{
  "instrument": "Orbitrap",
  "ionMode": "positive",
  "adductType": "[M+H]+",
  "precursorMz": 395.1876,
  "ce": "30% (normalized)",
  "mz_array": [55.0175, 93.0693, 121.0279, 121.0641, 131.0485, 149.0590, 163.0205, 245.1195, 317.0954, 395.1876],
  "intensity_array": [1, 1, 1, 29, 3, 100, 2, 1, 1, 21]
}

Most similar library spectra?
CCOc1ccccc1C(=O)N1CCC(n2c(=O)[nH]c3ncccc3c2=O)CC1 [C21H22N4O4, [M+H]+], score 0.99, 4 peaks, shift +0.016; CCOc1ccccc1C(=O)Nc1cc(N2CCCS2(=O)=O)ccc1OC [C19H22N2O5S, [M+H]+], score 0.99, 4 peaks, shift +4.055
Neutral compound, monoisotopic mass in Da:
394.1805
Formula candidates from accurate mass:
C22H23FN4O2 (-0.5 ppm), C22H31FOS2 (+0.7 ppm), C17H23F5N4O (+2.8 ppm), C17H31F5S2 (+4.0 ppm); 46 CHNOPSFCl formulas within 5 ppm
Based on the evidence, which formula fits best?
C22H23FN4O2
Which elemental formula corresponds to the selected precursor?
C22H24FN4O2+
List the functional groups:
amide; benzene ring; piperazine; imidazole; aryl fluoride
Output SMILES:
CCOc1ccccc1C(=O)N1CCN(c2nccn2-c2ccccc2F)CC1
